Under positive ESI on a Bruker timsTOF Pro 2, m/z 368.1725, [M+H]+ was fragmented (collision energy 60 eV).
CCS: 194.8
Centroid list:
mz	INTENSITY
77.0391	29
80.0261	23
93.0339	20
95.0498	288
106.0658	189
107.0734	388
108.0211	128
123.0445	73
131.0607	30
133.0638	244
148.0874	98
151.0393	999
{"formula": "C19H21N5O3", "groups": "amide, methoxy, benzene ring", "smiles": "c1cc(C)c(NC(=O)c2ccc(OC)cc2OC(C)C)cc1-n1cnnn1"}
